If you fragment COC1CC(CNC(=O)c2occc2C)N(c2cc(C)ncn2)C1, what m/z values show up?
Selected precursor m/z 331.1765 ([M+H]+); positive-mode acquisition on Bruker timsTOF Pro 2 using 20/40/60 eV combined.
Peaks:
Product m/z: 93.0452,109.0291,122.0721,134.0725,166.0986,174.1034,190.0877,206.1296,249.1356,299.1512,331.1777
I(rel): 4,27,3,20,4,31,3,23,5,5,100
ion: C5H5N2+,C6H5O2+,C6H8N3+,C7H8N3+,C8H12N3O+,C10H12N3+,C11H12NO2+,C11H16N3O+,C12H17N4O2+,C16H19N4O2+,C17H23N4O3+
Ion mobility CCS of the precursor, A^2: 177.2
